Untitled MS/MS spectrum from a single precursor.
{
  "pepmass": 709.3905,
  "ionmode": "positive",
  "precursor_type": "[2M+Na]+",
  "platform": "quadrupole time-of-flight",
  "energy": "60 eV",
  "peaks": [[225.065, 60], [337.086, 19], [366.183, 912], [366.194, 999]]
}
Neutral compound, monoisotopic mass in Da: 343.2008
Report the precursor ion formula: C36H50N10NaO4+
Write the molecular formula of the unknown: C18H25N5O2
Ring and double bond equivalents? 9
Which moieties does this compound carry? amide, pyridine
Structure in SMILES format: CC(C)C(NC(=O)CCCNC(=O)C1CC1)c1nnc2ccccn12
